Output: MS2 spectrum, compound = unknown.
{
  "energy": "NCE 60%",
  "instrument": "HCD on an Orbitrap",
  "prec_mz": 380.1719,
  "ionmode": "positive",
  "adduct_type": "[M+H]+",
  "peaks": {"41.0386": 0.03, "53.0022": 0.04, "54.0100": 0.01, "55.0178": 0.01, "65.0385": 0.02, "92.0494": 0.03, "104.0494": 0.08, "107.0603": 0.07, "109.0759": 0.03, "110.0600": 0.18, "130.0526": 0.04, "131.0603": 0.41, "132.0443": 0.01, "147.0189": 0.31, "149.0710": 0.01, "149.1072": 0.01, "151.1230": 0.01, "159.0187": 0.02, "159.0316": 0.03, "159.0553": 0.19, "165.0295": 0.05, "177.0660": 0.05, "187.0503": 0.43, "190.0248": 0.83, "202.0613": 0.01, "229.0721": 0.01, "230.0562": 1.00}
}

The [M+H]+ assignment implies a neutral mass of 380.1719 - 1.0073 = 379.1646 Da.
Within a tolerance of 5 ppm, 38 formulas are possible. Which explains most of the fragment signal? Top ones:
C20H21N5O3 +0.5 ppm, 100%
C17H22FN5O4 -2.5 ppm, 100%
C18H26N3O4P -3.9 ppm, 100%
Fragment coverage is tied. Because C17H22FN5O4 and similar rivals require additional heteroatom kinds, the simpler C20H21N5O3 is chosen (+0.5 ppm; RDBE 13).
Explaining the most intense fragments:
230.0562 C11H8N3O3+, loss of C9H14N2
190.0248 C8H4N3O3+, loss of C12H18N2
187.0503 C10H7N2O2+, loss of C10H15N3O
147.0189 C7H3N2O2+, loss of C13H19N3O
131.0603 C8H7N2+, loss of C12H15N3O3
So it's CC(C)N(Cc1ccccn1)C(=O)c1cnc2c(c1)c(=O)[nH]c(=O)n2C1CC1, which fits C20H21N5O3.
